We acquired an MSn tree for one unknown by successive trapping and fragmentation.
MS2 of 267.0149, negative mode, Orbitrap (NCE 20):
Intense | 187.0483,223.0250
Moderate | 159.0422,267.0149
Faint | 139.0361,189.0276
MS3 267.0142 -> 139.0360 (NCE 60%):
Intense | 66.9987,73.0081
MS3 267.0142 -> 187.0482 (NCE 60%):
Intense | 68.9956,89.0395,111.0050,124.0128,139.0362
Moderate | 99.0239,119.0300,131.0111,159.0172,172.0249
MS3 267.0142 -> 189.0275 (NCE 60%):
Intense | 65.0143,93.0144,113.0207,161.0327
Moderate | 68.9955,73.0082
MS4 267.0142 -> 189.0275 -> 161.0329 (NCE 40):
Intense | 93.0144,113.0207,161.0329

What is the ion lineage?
C9H7ClF3N2O2- -(CHClO2)-> C8H6F3N2-
C9H7ClF3N2O2- -(C2H3ClO)-> C7H4F3N2O- -(CO)-> C6H4F3N2-
adduct: [M-H]-
formula: C9H8ClF3N2O2
smiles: FC(F)(F)c1nn(CC(=O)O)c(C2CC2)c1Cl
